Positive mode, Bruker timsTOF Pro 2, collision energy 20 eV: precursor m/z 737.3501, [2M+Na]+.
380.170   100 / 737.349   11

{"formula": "C18H23N5O3", "precursor_ion": "C36H46N10NaO6+"}
